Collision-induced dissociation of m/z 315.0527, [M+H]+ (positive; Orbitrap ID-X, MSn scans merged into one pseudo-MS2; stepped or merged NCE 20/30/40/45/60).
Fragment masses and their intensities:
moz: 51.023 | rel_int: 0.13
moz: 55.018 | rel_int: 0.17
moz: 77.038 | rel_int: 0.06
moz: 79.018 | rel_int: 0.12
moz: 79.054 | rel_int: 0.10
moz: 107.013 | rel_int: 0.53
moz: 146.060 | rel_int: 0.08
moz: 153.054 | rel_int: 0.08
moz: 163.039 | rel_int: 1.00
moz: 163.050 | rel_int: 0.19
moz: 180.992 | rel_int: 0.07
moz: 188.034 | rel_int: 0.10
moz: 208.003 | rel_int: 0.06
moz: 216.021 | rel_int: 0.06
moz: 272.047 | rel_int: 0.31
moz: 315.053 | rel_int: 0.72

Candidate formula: C16H11ClN2O3
Calculated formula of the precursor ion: C16H12ClN2O3+
Can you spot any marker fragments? 77.038 = phenyl
Can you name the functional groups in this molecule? benzene ring; aryl chloride
Connectivity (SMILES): Clc1cccc(-c2nnc(-c3ccc4c(c3)OCCO4)o2)c1
